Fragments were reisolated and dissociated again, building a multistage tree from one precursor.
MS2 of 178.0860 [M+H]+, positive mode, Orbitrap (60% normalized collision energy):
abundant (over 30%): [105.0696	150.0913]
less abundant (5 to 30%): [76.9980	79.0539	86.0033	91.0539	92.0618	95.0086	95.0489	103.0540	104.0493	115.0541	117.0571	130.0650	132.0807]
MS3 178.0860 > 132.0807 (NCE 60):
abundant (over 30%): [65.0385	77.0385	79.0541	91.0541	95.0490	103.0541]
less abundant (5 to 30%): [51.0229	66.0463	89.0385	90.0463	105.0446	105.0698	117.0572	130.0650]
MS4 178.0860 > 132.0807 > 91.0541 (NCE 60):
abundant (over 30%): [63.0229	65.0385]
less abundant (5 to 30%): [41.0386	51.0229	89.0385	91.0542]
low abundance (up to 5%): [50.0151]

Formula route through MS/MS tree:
C10H12NO2+ -(CH2O2)-> C9H10N+ -(C2H3N)-> C7H7+
Formula	C10H11NO2
Smiles	O=C(O)c1cc2c(cn1)CCCC2
